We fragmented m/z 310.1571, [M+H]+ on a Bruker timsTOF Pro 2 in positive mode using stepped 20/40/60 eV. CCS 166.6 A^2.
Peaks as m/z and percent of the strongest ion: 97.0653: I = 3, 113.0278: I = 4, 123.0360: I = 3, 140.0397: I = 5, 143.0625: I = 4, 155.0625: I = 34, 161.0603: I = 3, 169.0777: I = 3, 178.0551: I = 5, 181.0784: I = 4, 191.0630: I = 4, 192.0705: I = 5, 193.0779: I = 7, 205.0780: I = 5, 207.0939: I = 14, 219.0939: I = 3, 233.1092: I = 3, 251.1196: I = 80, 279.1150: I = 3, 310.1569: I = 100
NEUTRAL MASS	309.1489
PRECURSOR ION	C15H21FN3O3+
FRAGMENTS	251.1196 C13H16FN2O2+, 207.0939 C11H12FN2O+, 155.0625 C7H8FN2O+
FORMULA	C15H20FN3O3
RDBE	7
GROUPS	amide, methoxy, aniline nitrogen, pyridine, pyrrolidine, aryl fluoride
SMILES	CNC(=O)C12CCOCC1CN(c1nc(OC)ccc1F)C2
